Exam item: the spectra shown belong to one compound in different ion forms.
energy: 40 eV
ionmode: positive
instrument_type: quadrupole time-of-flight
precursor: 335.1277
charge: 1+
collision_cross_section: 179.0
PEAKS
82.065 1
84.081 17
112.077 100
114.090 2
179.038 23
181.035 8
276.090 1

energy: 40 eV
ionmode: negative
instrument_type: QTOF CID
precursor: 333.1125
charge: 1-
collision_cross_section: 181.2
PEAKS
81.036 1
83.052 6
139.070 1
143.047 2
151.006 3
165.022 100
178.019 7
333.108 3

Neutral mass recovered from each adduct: 334.1204 from 335.1277 as [M+H]+, 334.1198 from 333.1125 as [M-H]-.
{"formula": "C16H19ClN4O2", "fragments": "from the [M-H]- precursor, 178.019 C8H5ClN3-; 165.022 C8H6ClN2-; 151.006 C7H4ClN2-; 83.052 C5H7O-", "smiles": "CN1C(=O)CCCC1C(=O)NCc1nc2cccc(Cl)c2n1C"}
